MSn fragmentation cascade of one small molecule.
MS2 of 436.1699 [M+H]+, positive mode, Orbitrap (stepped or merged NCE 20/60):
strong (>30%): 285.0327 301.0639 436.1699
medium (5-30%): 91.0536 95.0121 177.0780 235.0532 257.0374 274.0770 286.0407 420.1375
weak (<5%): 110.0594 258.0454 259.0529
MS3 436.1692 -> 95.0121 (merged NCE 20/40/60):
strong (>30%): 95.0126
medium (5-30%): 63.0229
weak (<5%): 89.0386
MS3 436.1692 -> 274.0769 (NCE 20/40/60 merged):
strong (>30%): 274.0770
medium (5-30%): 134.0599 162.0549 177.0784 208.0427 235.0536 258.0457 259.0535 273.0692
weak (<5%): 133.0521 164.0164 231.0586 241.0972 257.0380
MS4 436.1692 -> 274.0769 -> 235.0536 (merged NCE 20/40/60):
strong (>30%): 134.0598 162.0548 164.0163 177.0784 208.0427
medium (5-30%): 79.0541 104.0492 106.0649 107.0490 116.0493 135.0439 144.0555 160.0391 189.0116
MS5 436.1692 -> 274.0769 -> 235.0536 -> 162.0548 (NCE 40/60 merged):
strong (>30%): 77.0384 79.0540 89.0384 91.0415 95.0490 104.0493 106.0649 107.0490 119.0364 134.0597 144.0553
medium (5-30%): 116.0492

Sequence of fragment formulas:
C24H26N3O3S+ -(C10H12NO)-> C14H14N2O2S+ -(C3H3)-> C11H11N2O2S+
formula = C24H25N3O3S
smiles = CCN(Cc1ccccc1)C(=O)Cc1csc2nc(-c3ccc(OC)c(OC)c3)cn12
